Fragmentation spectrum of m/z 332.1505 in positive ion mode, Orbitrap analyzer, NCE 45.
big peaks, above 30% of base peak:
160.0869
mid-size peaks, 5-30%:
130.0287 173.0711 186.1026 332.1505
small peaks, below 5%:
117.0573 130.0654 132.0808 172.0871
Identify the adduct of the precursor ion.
[M+H]+
Based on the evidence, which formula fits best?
C19H17N5O
Structural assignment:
Cc1cc(-c2ccncc2)nn1CCNC(=O)c1cccc(C#N)c1
